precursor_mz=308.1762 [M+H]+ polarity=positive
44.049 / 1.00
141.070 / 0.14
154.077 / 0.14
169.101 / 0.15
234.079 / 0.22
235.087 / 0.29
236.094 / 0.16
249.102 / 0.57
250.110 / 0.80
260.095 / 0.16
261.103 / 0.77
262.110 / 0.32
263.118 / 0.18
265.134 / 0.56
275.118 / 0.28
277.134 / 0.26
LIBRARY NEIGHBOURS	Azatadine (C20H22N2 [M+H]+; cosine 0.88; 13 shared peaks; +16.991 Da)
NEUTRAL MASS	307.1685
CANDIDATE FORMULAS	C19H21N3O (+1.5 ppm), C9H19F2N9O (+2.8 ppm), C17H26NO2P (-3.9 ppm), C18H26ClNO (-4.5 ppm); 9 CHNOPSFCl formulas within 5 ppm
FORMULA	C19H21N3O
SMILES	CN1CCC(=C2c3ccccc3CCn3c(C=O)cnc32)CC1
NAME	Alcaftadine
INSTRUMENT	Orbitrap ID-X
COLLISION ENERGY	NCE 60
